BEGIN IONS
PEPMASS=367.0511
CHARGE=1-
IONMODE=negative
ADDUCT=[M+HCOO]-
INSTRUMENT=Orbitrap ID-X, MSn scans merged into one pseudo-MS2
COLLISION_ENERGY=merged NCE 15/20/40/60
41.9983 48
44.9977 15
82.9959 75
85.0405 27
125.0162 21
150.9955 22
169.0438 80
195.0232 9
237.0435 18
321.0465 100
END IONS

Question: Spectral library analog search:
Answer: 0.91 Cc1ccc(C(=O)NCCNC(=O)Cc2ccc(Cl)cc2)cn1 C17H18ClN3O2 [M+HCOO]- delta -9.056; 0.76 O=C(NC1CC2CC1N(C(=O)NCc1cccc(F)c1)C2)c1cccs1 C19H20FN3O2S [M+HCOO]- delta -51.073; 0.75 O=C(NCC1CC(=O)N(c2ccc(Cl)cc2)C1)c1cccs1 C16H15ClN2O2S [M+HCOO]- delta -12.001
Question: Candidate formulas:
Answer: C7H19ClN4O4S2 (-2.3 ppm), C11H11ClN8S (+4.1 ppm), C21H7FN2O (-4.2 ppm), C15H15ClN2O2S (-4.3 ppm); 44 CHNOPSFCl formulas within 5 ppm
Question: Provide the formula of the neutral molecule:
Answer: C15H15ClN2O2S
Question: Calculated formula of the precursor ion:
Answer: C16H16ClN2O4S-
Question: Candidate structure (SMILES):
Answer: O=C(Cc1ccc(Cl)cc1)NCCNC(=O)c1cccs1
